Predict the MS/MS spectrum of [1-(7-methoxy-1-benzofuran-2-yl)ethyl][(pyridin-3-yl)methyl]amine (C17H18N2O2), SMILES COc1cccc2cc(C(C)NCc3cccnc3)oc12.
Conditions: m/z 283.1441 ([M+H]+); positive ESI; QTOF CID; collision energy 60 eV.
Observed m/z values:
**large (> 30 %)** 175.0634 [C10H9NO2+] 147.0682 [C9H9NO+] 94.0652 [C6H8N+] 93.0573 [C6H7N+] 80.0495 [C5H6N+]
**medium (5–30 %)** 160.0521 [C10H8O2+] 134.0369 [C8H6O2+] 118.0655 [C8H8N+] 115.0544 [C9H7+] 92.0497 [C6H6N+] 91.0545 [C7H7+] 79.0416 [C5H5N+] 78.0337 [C5H4N+] 77.0385 [C6H5+] 67.0543
CCS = 157.8
